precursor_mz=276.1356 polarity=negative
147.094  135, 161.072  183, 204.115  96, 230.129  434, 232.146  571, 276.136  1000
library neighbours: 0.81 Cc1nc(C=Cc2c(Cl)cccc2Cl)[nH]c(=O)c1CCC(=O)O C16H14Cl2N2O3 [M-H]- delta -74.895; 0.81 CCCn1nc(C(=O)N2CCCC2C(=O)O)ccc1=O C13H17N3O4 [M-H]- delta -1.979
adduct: [M-H]-
formula: C14H19N3O3
fragments: 232.146 C13H18N3O-; 230.129 C13H16N3O-; 204.115 C11H14N3O-; 161.072 C9H9N2O-; 147.094 C9H11N2-
neutral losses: CO2 (carbon dioxide) to 232.146; CH2O2 (formic acid (or H2O + CO)) to 230.129
groups: carboxylic acid, amide, pyridine, pyrrolidine
smiles: CC(C(=O)O)N(C)C(=O)c1ccc(N2CCCC2)nc1
instrument: Bruker timsTOF Pro 2
collision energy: 20 eV
ccs: 184.6
